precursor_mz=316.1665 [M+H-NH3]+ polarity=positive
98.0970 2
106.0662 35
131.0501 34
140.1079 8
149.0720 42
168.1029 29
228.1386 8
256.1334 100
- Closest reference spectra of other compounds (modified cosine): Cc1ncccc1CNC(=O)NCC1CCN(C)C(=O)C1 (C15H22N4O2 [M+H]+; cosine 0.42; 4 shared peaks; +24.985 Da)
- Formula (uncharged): C17H24N4O3
- Molecular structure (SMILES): NC(=O)CN(C(=O)CC(NC(N)=O)c1ccccc1)C1CCCC1
- Instrument: Bruker timsTOF Pro 2
- Which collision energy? 20 eV
- CCS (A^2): 173.8
